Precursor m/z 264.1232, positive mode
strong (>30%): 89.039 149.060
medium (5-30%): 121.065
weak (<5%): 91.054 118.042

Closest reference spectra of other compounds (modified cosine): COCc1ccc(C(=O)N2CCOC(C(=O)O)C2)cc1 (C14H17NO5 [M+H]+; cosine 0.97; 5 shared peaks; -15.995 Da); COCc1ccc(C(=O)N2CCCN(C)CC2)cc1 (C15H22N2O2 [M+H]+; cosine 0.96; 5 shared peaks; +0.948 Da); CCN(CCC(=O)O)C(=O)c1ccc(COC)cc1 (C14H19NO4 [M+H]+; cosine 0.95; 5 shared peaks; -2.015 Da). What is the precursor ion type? [M+H]+. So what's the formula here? C14H17NO4. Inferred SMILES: COCc1ccc(C(=O)N2CCCC2C(=O)O)cc1. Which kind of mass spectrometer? Bruker timsTOF Pro 2. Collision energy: 40 eV. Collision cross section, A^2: 161.2.
